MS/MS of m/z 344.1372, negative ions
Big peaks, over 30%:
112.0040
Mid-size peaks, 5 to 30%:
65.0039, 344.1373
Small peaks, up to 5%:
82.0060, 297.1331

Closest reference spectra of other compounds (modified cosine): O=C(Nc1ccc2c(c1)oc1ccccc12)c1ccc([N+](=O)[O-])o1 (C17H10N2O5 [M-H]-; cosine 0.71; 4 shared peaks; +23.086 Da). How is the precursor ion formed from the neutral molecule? [M-H]-. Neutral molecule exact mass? 345.1437. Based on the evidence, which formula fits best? C16H19N5O4. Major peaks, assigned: 112.0040 C4H2NO3-; 65.0039 C4HO-. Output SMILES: Cc1cc(N2CCC(NC(=O)c3ccc([N+](=O)[O-])o3)CC2)nc(C)n1. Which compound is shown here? N-[1-(2,6-dimethylpyrimidin-4-yl)piperidin-4-yl]-5-nitrofuran-2-carboxamide. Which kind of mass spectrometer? Bruker timsTOF Pro 2. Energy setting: 20 eV. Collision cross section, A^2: 192.4.
